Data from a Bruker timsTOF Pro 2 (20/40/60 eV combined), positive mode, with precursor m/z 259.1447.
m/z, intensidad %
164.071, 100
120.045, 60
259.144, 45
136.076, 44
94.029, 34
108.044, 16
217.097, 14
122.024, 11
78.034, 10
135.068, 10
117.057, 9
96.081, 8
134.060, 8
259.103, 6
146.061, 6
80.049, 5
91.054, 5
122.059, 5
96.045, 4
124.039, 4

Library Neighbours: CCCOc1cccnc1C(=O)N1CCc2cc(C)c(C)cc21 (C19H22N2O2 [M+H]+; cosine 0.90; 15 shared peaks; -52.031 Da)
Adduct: [M+H-H2O]+
Formula: C15H20N2O3
Precursor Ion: C15H19N2O2+
Fragments: 217.097 C12H13N2O2+; 164.071 C9H10NO2+; 136.076 C8H10NO+; 122.024 C6H4NO2+; 120.045 C7H6NO+; 108.044 C6H6NO+; 94.029 C5H4NO+; 78.034 C5H4N+
Groups: amide, alcohol, pyridine, pyrrolidine
Smiles: CCCOc1cccnc1C(=O)N1CC(O)C2(CC2)C1
